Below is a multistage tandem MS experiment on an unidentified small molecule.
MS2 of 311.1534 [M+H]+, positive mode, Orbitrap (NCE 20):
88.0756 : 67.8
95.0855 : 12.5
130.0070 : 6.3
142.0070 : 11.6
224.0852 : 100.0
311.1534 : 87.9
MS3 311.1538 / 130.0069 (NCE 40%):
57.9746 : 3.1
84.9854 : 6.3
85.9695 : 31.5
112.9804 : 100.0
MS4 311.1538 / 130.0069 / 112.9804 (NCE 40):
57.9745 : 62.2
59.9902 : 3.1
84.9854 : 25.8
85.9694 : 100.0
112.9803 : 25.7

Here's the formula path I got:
C14H23N4O2S+, minus C11H19NO gives C3H4N3OS+, minus H3N gives C3HN2OS+
What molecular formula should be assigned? C14H22N4O2S. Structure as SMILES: O1CCN(C2(CNC(=O)c3cnsn3)CCCCC2)CC1.
